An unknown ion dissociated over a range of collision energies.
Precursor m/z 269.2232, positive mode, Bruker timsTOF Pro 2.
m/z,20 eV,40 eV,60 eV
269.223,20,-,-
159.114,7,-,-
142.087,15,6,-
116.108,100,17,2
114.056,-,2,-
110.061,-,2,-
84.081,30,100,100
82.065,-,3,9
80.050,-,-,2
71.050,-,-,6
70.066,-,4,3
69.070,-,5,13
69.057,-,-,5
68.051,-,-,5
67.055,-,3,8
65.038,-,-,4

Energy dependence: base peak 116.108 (C6H14NO+) at low CE -> 84.081 (C5H10N+) at high CE.
adduct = [M+H]+
fragments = 142.087 C7H12NO2+; 116.108 C6H14NO+; 84.081 C5H10N+; 69.070 C5H9+
formula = C15H28N2O2
smiles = COC1CCN(C(=O)NC2CCCCCCC2)CC1
